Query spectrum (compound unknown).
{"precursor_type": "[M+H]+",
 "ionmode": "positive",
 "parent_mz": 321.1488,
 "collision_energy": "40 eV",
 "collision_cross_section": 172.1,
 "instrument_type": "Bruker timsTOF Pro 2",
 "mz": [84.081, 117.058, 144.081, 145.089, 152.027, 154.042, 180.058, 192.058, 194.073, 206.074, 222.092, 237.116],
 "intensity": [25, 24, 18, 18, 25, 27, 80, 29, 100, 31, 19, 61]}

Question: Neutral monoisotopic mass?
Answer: 320.1404
Question: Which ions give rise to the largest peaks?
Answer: 237.116 C13H18ClN2+; 206.074 C12H13ClN+; 194.073 C11H13ClN+; 192.058 C11H11ClN+; 180.058 C10H11ClN+
Question: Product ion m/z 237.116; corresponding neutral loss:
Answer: C3H4N2O
Question: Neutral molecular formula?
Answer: C16H21ClN4O
Question: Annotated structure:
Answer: Cc1nnc(CN2CCCN(c3cccc(Cl)c3C)CC2)o1
Question: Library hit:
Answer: 1-(3-chloro-2-methylphenyl)-4-[(5-methyl-1,3,4-oxadiazol-2-yl)methyl]-1,4-diazepane
